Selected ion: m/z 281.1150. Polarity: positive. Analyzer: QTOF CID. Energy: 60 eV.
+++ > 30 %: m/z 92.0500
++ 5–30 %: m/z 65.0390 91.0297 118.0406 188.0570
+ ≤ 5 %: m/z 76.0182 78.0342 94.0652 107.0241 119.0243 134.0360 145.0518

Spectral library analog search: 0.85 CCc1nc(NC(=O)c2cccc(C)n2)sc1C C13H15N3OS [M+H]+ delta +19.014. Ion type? [M+H]+. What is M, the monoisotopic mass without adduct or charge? 280.1073. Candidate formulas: C16H15F3O (+0.8 ppm), C14H12N6O (+1.7 ppm), C13H16N2O5 (+6.4 ppm); 29 CHNOPSFCl formulas within 10 ppm. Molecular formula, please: C14H12N6O. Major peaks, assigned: 188.0570 C8H6N5O+; 94.0652 C6H8N+; 92.0500 C6H6N+; 91.0297 C5H3N2+; 76.0182 C5H2N+. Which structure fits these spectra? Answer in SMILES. Cc1cccc(C(=O)Nc2ccc(-n3cncn3)cn2)n1.
